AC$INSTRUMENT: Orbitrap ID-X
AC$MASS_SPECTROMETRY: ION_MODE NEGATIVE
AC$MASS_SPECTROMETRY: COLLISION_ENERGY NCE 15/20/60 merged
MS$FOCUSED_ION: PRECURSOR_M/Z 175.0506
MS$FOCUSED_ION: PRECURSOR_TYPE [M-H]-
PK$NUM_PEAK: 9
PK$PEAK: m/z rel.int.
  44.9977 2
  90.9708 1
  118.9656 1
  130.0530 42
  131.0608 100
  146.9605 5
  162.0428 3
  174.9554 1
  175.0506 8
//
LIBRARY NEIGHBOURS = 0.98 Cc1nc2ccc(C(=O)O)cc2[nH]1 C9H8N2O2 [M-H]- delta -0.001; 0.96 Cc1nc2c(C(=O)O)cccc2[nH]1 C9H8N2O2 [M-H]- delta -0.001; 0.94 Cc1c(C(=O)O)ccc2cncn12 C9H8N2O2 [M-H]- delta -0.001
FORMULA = C9H8N2O2
SMILES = O=C(O)Cc1ccc2nc[nH]c2c1
